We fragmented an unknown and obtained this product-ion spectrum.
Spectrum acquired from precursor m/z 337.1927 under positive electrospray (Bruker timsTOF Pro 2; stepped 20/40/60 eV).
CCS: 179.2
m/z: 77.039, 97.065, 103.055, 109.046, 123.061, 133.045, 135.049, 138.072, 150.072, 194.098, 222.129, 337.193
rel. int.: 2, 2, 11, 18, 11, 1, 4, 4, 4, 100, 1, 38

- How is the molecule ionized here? [M+H]+
- Based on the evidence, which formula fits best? C18H25FN2O3
- SMILES: O=C(NCCC1CCCO1)C(c1cccc(F)c1)N1CCOCC1
